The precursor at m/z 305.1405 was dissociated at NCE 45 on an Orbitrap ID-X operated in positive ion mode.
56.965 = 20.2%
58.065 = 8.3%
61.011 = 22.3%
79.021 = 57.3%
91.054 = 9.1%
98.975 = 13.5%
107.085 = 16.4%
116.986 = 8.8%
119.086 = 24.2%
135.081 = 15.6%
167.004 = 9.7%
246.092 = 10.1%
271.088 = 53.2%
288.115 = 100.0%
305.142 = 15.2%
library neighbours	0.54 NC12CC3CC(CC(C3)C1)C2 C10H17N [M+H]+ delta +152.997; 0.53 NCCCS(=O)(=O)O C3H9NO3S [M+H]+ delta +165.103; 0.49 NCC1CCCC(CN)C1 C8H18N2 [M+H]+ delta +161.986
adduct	[M+H]+
candidate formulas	C18H16N4O (+2.7 ppm), C9H23Cl2FN6 (-4.3 ppm), C12H18F2N4O3 (-4.8 ppm); 20 CHNOPSFCl formulas within 5 ppm
formula	C18H16N4O
fragments	288.115 C18H14N3O+, 271.088 C18H11N2O+, 246.092 C17H12NO+
class	Diphenylfurans
smiles	c1cc(C(=N)N)ccc1-c1ccc(-c2ccc(C(=N)N)cc2)o1
name	Furamidine
